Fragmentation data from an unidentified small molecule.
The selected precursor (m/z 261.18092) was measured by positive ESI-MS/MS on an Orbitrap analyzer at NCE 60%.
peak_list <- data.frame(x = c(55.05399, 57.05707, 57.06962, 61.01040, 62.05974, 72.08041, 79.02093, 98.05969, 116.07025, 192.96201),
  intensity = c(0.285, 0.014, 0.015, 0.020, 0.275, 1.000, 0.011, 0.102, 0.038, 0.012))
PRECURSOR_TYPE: [M+H]+
Enter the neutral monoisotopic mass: 260.1736
Can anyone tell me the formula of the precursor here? C12H25N2O4+
What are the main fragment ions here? 116.07025 C5H10NO2+, 98.05969 C5H8NO+, 72.08041 C4H10N+, 62.05974 C2H8NO+, 55.05399 C4H7+
What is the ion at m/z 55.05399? C4H7+
For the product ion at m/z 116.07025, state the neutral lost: C7H15NO2
Hallmark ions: 72.08041 = valine immonium
Molecular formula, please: C12H24N2O4
What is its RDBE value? 2
Which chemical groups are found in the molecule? amide; carbamate
Which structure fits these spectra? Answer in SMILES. CON(C)C(=O)C(NC(=O)OC(C)(C)C)C(C)C
